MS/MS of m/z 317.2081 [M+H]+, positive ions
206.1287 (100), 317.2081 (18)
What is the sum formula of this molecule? C16H24N6O
What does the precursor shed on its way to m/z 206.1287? C5H9N3
Rings/DBs: 8
Structure, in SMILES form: CCn1c(C)nnc1CN1CCN(c2cncc(OC)c2)CC1
Which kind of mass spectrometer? Orbitrap ID-X
Energy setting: 20% (normalized)
